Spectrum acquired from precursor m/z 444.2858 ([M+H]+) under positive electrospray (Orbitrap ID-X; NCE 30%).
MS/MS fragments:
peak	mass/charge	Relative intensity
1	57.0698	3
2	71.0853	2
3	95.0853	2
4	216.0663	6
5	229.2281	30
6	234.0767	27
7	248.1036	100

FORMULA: C25H37N3O4
DIAGNOSTIC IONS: 57.0698 = butyl cation
RDBE: 9
SMILES: CCCCCCCCCCCCC(=O)NNC(=O)c1c(O)c2ccccc2n(CC)c1=O
